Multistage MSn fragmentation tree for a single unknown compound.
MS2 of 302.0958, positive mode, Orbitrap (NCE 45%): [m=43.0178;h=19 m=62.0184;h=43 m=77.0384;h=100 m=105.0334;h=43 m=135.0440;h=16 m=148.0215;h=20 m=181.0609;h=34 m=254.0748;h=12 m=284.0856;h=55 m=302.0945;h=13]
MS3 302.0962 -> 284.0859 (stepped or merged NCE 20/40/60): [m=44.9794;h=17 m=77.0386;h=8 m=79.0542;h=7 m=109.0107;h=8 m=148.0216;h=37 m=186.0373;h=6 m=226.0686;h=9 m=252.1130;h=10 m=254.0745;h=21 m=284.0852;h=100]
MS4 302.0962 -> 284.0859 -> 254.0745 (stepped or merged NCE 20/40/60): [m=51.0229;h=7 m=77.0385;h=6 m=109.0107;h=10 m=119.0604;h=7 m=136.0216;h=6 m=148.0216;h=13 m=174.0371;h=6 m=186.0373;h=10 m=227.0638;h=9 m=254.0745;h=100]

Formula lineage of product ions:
C15H16N3O2S+ -(H2O)-> C15H14N3OS+ -(CH2O)-> C14H12N3S+
Adduct: [M+H]+
Formula: C15H15N3O2S
Smiles: c1cccc(SC)c1NC(=O)c1cc2c(nn1)CCOC2
